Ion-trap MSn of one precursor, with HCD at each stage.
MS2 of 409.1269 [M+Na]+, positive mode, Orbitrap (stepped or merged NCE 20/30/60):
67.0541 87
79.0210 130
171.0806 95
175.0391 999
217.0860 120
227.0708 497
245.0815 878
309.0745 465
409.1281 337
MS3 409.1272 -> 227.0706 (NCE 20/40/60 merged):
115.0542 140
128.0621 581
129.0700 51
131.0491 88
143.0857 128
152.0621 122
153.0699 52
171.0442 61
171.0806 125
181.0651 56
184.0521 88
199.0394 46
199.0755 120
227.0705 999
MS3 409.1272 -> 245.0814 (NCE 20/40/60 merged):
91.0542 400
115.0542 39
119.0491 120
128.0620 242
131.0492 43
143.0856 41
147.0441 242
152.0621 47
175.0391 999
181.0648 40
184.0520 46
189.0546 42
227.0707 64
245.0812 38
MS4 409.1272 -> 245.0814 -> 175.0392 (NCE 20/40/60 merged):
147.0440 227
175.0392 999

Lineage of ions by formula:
C21H22NaO7+ -(C7H11NaO4)-> C14H11O3+
C21H22NaO7+ -(C7H9NaO3)-> C14H13O4+ -(C4H6O)-> C10H7O3+
Question: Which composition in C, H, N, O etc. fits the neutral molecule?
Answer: C21H22O7
Question: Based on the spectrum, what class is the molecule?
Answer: Phenylpropanoids and polyketides > Coumarins and derivatives > Pyranocoumarins
Question: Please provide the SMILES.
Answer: C(C)=C(C)C(=O)OC1c2c(ccc3ccc(=O)oc23)OC(C)(C)C1OC(C)=O
Question: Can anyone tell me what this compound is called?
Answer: Pteryxin
